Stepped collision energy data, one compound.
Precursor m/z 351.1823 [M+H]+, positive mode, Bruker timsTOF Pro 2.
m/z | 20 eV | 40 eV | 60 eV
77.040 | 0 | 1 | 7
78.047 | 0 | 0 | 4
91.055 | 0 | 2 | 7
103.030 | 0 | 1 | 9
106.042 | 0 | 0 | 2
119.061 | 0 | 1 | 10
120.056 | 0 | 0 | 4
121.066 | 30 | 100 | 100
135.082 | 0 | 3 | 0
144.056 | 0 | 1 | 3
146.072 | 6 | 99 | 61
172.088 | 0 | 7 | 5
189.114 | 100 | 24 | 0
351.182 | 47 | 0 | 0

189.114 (C10H13N4+) rules the low-energy spectrum, and 121.066 (C8H9O+) rules the high-energy one.
formula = C20H22N4O2
smiles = COc1ccc(CCC(=O)N2CCN(c3cc(C#N)ccn3)CC2)cc1
